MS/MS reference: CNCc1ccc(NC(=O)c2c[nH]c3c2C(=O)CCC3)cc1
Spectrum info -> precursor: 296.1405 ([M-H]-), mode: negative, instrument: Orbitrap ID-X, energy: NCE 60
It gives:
>30%: 122.061 [C7H8NO-] 134.061 [C8H8NO-]
5-30%: 106.066 [C7H8N-] 133.053 [C8H7NO-] 135.092 [C8H11N2-]
<5%: 92.050 [C6H6N-] 103.042 [C7H5N-] 104.050 [C7H6N-] 132.045 [C8H6NO-] 149.048 [C8H7NO2-] 266.105 [C16H14N2O2-]
